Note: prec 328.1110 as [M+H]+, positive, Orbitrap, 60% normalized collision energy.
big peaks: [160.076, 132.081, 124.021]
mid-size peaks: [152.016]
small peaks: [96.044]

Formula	C17H17N3O2S
Smiles	O=C(CSc1ccccn1)NCc1ccc2c(c1)CCC(=O)N2
Name	N-[(2-oxo-1,2,3,4-tetrahydroquinolin-6-yl)methyl]-2-(pyridin-2-ylsulfanyl)acetamide
